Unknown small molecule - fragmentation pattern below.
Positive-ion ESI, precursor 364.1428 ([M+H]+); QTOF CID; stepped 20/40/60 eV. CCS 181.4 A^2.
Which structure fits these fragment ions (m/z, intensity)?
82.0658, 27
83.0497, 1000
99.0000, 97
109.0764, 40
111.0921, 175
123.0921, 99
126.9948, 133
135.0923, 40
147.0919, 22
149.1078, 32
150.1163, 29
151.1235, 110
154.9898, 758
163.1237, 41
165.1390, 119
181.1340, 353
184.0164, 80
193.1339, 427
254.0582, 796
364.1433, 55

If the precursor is [M+H]+, then M = 364.1428 - 1.0073 = 363.1355 Da.
Elemental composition C18H22ClN3O3 (+1.5 ppm, RDBE 9), picked from 86 formulas within 10 ppm.
Fragment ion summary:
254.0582 C12H13ClNO3+, loss of C6H10N2
193.1339 C11H17N2O+, loss of C7H6ClNO2
181.1340 C10H17N2O+, loss of C8H6ClNO2
154.9898 C7H4ClO2+, loss of C11H19N3O
83.0497 C5H7O+, loss of C13H16ClN3O2
Structural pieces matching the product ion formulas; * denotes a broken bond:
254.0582 *C1OCCC1CNC(=O)c1cc(O)ccc1Cl
193.1339 *CC1CCOC1c1c(C)nn(C)c1C
181.1340 *C1CCOC1c1c(C)nn(C)c1C
154.9898 *C(=O)c1cc(O)ccc1Cl
It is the C18H22ClN3O3 compound drawn as Cc1nn(C)c(C)c1C1OCCC1CNC(=O)c1cc(O)ccc1Cl.
